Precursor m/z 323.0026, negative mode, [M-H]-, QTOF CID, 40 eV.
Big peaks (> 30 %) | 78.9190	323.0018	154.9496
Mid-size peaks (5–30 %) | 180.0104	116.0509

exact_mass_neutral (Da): 324.0110. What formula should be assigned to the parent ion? C13H12BrN2O3-. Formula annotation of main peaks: 154.9496 C6H4Br-; 116.0509 C8H6N-; 78.9190 Br-. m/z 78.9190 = Br-. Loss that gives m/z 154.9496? C7H8N2O3. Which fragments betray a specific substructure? 78.9190 = bromide. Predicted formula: C13H13BrN2O3. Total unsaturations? 8. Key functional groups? amide; imide; benzene ring; aryl bromide. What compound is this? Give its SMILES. CCN(C(=O)c1ccc(Br)cc1)C1CC(=O)NC1=O.
